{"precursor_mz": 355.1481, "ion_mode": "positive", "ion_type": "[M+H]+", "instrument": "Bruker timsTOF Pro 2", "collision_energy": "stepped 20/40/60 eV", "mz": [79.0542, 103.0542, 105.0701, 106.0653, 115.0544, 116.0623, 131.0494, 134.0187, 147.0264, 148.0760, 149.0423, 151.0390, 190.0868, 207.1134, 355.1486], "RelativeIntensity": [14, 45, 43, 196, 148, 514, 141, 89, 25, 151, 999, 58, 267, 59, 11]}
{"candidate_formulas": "C11H24FN6O2PS (+1.5 ppm), C20H22N2O2S (+1.8 ppm), C21H23O3P (+6.6 ppm), C16H18N8S (+9.3 ppm); 80 CHNOPSFCl formulas within 10 ppm", "formula": "C20H22N2O2S", "fragments": "190.0868 C11H12NO2+; 149.0423 C9H9S+; 148.0760 C9H10NO+; 116.0623 C9H8+; 106.0653 C7H8N+", "smiles": "CC(=O)NC(CC(=O)NC1CCSc2ccccc21)c1ccccc1"}
